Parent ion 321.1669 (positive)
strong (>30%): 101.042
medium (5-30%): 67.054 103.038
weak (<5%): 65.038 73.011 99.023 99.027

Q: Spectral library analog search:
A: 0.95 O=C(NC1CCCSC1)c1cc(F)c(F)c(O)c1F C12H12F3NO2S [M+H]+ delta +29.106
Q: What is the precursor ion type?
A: [M+H]+
Q: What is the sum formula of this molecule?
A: C14H28N2O2S2
Q: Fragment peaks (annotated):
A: 101.042 C5H9S+; 67.054 C5H7+
Q: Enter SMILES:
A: CC(C)CS(=O)(=O)N1CCC(NC2CCCSC2)CC1
Q: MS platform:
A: Bruker timsTOF Pro 2
Q: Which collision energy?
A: 60 eV
Q: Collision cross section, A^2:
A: 172.6
